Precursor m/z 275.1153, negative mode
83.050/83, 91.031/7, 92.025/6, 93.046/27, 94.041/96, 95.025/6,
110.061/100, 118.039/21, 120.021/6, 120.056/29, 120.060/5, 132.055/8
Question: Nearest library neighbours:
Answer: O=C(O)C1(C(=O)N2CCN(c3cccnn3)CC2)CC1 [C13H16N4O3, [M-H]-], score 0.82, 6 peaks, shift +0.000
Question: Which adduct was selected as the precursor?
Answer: [M-H]-
Question: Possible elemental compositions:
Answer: C13H16N4O3 (+1.2 ppm), C13H24O2S2 (+2.9 ppm), C9H20F3N2O2P (+4.1 ppm), C13H16F4N2 (-8.6 ppm); 16 CHNOPSFCl formulas within 10 ppm
Question: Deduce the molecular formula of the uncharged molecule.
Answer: C13H16N4O3
Question: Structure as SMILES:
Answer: O=C(O)C1CC1C(=O)N1CCN(c2cccnn2)CC1
Question: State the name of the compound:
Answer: 2-[4-(pyridazin-3-yl)piperazine-1-carbonyl]cyclopropane-1-carboxylic acid
Question: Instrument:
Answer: Bruker timsTOF Pro 2
Question: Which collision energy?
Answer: 60 eV
Question: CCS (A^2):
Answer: 167.4
